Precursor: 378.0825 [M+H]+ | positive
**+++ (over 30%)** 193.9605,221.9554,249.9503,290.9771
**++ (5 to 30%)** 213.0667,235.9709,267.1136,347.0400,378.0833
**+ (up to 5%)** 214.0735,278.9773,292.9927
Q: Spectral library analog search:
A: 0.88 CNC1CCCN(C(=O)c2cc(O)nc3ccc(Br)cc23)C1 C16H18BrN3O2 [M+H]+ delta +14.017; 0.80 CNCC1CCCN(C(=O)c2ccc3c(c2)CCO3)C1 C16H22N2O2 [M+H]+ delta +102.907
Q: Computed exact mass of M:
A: 377.0739
Q: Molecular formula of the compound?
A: C17H20BrN3O2
Q: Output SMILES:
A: CNCC1CCCN(C(=O)c2cc(O)nc3ccc(Br)cc23)C1
Q: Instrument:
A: Bruker timsTOF Pro 2
Q: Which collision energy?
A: 40 eV
Q: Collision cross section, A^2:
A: 184.5
